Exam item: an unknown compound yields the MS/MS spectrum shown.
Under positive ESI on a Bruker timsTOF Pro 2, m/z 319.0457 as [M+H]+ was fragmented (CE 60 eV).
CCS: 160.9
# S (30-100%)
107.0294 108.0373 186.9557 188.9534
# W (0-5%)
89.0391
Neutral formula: C12H16BrFN2O2. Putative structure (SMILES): CNC(=O)CN(CCO)Cc1cc(Br)ccc1F. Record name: 2-{[(5-bromo-2-fluorophenyl)methyl](2-hydroxyethyl)amino}-N-methylacetamide.
